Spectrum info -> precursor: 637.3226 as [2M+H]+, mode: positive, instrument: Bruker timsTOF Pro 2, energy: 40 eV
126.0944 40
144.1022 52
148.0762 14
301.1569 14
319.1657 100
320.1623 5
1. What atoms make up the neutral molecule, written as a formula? C17H22N2O4
2. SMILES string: CC(=O)Nc1ccc(CC(=O)N2CC(C(=O)O)CCC2C)cc1
